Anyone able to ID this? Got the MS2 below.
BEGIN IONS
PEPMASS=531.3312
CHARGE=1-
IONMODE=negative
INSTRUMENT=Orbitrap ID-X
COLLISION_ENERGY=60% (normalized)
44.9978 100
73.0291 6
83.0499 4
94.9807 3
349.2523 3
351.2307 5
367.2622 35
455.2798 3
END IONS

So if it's [M+HCOO]-, the molecule itself is 531.3312 - 44.9982 = 486.3330 Da.
Formula: C30H46O5, -3.1 ppm, RDBE 8 (one of 37 candidates at 5 ppm).
Fragment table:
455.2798 C28H39O5-, loss of C3H8O2
367.2622 C25H35O2-, loss of C6H12O5
351.2307 C24H31O2-, loss of C7H16O5
83.0499 C5H7O-, loss of C26H40O6
73.0291 C3H5O2-, loss of C28H42O5
Which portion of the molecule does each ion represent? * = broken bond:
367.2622 *CC(C)C1=C2C=CC3C4(C)CCC(=O)C(C)(C)C4CCC3(C)C2(C)CC1=O
351.2307 *C(C)C1=C2C=CC3C4(C)CCC(=O)C(C)(C)C4CCC3(C)C2(C)CC1=O
83.0499 *CC(=O)C(*)(C)C
Result: 11-Anhydro-16-oxoalisol A | C30H46O5 | C(C(C)C1=C2C=CC3C4(C)CCC(=O)C(C)(C)C4CCC3(C)C2(C)CC1=O)C(O)C(O)C(C)(C)O
